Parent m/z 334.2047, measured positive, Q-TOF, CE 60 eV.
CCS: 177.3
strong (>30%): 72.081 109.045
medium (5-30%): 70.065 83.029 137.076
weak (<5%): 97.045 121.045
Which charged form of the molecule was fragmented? [M+H]+. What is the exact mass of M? 333.1965. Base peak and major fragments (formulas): 137.076 C9H10F+, 109.045 C7H6F+, 72.081 C4H10N+, 70.065 C4H8N+. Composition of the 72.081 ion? C4H10N+. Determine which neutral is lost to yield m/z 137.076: C8H15N5O. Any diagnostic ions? 109.045 = fluorobenzyl. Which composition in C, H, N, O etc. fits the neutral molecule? C17H24FN5O. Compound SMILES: CN(C)CCn1ccc(NC(=O)NC(C)(C)c2cccc(F)c2)n1.
